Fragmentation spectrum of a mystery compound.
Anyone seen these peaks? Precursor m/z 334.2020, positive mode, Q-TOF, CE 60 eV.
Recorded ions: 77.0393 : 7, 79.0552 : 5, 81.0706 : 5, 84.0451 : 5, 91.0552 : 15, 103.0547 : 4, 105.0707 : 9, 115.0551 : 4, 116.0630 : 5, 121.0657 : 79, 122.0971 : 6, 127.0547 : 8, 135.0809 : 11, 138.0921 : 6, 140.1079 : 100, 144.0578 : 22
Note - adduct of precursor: [M+H]+. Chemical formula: C19H27NO4. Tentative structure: COc1ccc(CCCC(=O)N2CCCCC2CCC(=O)O)cc1.
